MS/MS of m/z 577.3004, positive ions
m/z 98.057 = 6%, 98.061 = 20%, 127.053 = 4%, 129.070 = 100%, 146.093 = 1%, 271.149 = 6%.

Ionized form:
[2M+H]+
Formula:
C16H20N2O3
Fragment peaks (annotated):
129.070 C10H9+, 127.053 C10H7+, 98.061 C5H8NO+
What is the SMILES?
CN1C(=O)CCC1C(=O)NCC1(O)Cc2ccccc2C1
Proposed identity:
N-[(2-hydroxy-2,3-dihydro-1H-inden-2-yl)methyl]-1-methyl-5-oxopyrrolidine-2-carboxamide
MS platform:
Bruker timsTOF Pro 2
Which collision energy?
60 eV
Collision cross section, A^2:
235.6
